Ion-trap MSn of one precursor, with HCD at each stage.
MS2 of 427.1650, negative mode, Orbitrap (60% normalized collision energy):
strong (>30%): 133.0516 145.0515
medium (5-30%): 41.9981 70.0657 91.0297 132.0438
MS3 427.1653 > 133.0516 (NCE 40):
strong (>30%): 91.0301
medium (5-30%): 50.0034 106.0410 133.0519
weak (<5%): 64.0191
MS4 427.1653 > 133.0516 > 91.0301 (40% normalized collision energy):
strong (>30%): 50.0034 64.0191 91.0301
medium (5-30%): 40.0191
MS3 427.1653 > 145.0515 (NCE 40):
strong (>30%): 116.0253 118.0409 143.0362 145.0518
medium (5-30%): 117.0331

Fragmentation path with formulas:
C21H24ClN6O2- -(C15H19ClN2O2)-> C6H5N4- -(CH2N2)-> C5H3N2-
C21H24ClN6O2- -(C14H19ClN2O2)-> C7H5N4-
Q: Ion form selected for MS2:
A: [M-H]-
Q: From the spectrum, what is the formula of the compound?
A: C21H25ClN6O2
Q: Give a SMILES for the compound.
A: NC1(C(=O)NC(CCO)c2ccc(Cl)cc2)CCN(c2ncnc3[nH]ccc23)CC1
Q: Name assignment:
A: capivasertib
